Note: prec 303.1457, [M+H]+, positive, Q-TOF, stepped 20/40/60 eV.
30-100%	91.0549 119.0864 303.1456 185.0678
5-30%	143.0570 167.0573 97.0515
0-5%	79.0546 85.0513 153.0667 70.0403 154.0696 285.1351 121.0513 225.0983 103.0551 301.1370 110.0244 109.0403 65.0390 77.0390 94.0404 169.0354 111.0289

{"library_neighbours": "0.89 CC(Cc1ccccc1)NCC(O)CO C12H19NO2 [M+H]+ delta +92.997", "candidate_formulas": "C15H18N4O3 (+1.8 ppm), C15H26O2S2 (+3.3 ppm), C10H19ClN8O (+4.6 ppm), C9H23ClN4O5 (+9.0 ppm); 33 CHNOPSFCl formulas within 10 ppm", "formula": "C15H18N4O3", "fragments": "185.0678 C6H9N4O3+; 167.0573 C6H7N4O2+; 143.0570 C4H7N4O2+; 119.0864 C9H11+; 97.0515 C3H5N4+; 85.0513 C2H5N4+; 79.0546 C6H7+", "groups": "carboxylic acid, amide, benzene ring", "smiles": "CC(C)(CC(=O)Nc1ncn(CC(=O)O)n1)c1ccccc1"}
